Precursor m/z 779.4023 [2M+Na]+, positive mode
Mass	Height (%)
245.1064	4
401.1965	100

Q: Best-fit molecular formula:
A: C19H27FN4O3
Q: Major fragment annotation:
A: 245.1064 C12H15FN2NaO+
Q: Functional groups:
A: amide; tertiary amine; urea; benzene ring; morpholine; aryl fluoride
Q: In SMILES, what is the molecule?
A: O=C(NCCN1CCOCC1)N1CCCN(C(=O)c2ccc(F)cc2)CC1
Q: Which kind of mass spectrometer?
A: Bruker timsTOF Pro 2
Q: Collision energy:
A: 60 eV
Q: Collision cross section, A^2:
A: 277.5
